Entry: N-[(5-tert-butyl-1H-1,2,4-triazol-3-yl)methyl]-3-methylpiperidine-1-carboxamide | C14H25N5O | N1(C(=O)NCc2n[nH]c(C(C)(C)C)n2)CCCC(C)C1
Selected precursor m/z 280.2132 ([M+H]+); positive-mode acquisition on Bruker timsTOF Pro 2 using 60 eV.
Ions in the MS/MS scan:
138.1030 70
126.0922 11
123.0795 14
100.1126 66
98.0975 33
95.0736 23
94.0654 21
84.0814 100
83.0859 24
82.0667 19
80.0498 10
77.0388 9
Collision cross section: 172.3
